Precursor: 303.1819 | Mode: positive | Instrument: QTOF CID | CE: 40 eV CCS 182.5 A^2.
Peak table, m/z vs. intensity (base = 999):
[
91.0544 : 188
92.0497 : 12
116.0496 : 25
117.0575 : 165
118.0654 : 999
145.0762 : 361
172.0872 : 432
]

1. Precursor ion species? [M+H]+
2. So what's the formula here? C16H22N4O2
3. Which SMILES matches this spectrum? CCOC1COCC1NCc1ccc(-n2cncn2)c(C)c1
